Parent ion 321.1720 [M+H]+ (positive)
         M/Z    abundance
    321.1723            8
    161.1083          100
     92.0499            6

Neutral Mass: 320.1637
Formula: C19H20N4O
Groups: tertiary amine; benzene ring; pyridine
Smiles: Cc1cccc(-c2noc(CN(Cc3cccnc3)C3CC3)n2)c1
Instrument: Bruker timsTOF Pro 2
Collision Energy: 20 eV
Ccs: 174.8
